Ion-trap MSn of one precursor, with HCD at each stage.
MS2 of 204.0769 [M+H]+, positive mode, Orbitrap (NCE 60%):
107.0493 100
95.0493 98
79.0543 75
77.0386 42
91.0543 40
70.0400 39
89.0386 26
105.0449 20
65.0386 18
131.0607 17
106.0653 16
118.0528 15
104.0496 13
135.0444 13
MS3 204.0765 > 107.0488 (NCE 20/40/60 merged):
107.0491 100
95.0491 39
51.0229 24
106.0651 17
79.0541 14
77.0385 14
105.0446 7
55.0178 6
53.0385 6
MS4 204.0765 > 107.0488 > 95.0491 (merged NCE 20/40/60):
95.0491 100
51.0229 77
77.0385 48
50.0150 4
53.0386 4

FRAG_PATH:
C10H10N3O2+ -(C3H3N3O)-> C7H7O+ -(C)-> C6H7O+
FORMULA	C10H9N3O2
SMILES	Cc1cc(C(=O)O)ccc1-n1cncn1
